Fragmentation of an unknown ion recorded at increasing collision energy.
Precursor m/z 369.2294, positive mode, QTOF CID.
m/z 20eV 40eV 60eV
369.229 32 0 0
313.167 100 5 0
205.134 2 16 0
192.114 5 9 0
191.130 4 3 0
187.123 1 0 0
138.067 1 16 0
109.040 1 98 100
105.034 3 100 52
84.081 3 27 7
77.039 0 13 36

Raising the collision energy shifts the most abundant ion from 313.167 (C17H21N4O2+) to 109.040 (C5H5N2O+).
1. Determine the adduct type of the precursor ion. [M+H]+
2. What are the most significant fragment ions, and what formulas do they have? 313.167 C17H21N4O2+; 205.134 C12H17N2O+; 138.067 C6H8N3O+; 109.040 C5H5N2O+; 105.034 C7H5O+; 84.081 C5H10N+; 77.039 C6H5+
3. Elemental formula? C21H28N4O2
4. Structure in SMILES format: O=C(c1cc(C)n(C(C)(C)C)n1)N1CCC(NC(=O)c2ccccc2)CC1
